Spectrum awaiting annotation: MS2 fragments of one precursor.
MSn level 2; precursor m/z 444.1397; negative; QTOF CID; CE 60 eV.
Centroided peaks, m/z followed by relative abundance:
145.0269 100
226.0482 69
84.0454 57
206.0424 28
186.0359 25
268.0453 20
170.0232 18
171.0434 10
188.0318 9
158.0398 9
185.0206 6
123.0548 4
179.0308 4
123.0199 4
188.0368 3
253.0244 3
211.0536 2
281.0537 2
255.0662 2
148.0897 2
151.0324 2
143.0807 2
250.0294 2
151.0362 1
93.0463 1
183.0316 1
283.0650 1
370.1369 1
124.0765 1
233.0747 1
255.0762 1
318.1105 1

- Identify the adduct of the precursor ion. [M+HCOO]-
- Fragment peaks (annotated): 206.0424 C11H6F2NO-, 145.0269 C7H4F3-, 84.0454 C4H6NO-
- Identify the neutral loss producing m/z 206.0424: C8H15FN2O5
- Neutral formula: C18H20F3N3O4
- Identify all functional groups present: amide; alcohol; secondary amine; benzene ring; morpholine; trifluoromethyl
- Please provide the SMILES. Cc1oc(-c2cccc(C(F)(F)F)c2)nc1C(=O)NCC1(CO)COCCN1
- Substance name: N-{[3-(hydroxymethyl)morpholin-3-yl]methyl}-5-methyl-2-[3-(trifluoromethyl)phenyl]-1,3-oxazole-4-carboxamide
